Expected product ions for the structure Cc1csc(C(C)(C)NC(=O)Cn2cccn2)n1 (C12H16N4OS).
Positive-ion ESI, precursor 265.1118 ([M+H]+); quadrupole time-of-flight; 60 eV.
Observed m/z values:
m/z 140.054 | 100 / 73.012 | 46 / 100.022 | 36 / 112.022 | 26 / 81.045 | 12 / 124.022 | 12 / 113.030 | 8 / 72.004 | 8
